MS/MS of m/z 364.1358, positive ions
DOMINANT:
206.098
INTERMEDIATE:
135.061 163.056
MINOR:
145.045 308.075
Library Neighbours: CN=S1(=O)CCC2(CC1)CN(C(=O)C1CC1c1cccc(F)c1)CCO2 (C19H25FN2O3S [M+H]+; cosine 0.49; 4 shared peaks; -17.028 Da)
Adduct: [M+Na]+
Formula: C17H24FNO3S
Smiles: CC(C)(C)N(CCS(C)(=O)=O)C(=O)C1CC1c1ccccc1F
Instrument: Bruker timsTOF Pro 2
Collision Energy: 40 eV
Ccs: 179.1
